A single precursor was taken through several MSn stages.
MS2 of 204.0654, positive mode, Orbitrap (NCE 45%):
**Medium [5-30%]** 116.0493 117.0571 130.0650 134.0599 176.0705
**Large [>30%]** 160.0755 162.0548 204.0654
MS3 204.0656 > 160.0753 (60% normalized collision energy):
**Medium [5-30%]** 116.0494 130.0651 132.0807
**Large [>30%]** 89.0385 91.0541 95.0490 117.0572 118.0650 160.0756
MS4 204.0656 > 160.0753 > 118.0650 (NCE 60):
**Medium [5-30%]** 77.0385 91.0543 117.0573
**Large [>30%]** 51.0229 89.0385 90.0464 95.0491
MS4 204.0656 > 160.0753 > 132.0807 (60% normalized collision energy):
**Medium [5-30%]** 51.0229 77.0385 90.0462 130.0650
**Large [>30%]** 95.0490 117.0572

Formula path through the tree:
C11H10NO3+ -(CO2)-> C10H10NO+ -(C2H2O)-> C8H8N+
C11H10NO3+ -(CO2)-> C10H10NO+ -(CO)-> C9H10N+
ADDUCT: [M+H]+
FORMULA: C11H9NO3
SMILES: Cn1c(C(=O)O)cc(=O)c2ccccc21
